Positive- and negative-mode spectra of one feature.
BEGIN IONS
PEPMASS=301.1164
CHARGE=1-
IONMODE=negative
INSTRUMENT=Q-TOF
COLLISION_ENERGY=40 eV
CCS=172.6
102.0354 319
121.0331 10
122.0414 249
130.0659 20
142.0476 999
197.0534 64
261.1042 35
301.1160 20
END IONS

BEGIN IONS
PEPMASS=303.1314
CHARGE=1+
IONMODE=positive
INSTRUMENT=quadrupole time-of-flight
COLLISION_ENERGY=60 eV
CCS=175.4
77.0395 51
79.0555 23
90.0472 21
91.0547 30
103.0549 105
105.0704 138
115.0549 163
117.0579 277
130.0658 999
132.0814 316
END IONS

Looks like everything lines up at 302.1237 from 301.1164 as [M-H]-; 302.1241 from 303.1314 as [M+H]+ neutral.
formula	C17H16F2N2O
fragments	from the [M+H]+ precursor, 117.0579 C8H7N+, 105.0704 C8H9+, 91.0547 C7H7+
smiles	O=C(Nc1cccc(C(F)F)c1)C1Cc2ccccc2CN1
name	N-[3-(difluoromethyl)phenyl]-1,2,3,4-tetrahydroisoquinoline-3-carboxamide
